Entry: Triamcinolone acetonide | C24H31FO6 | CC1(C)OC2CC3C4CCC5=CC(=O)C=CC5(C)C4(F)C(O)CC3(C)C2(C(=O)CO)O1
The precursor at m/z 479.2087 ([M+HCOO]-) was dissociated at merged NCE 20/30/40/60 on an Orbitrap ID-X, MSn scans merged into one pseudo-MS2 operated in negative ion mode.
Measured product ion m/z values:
# LARGE (over 30%)
44.9978 / 337.1430 / 479.2074
# MEDIUM (5 to 30%)
187.0394 / 357.1490 / 375.1599 / 413.1955
# SMALL (up to 5%)
265.1221 / 310.1200 / 322.1198
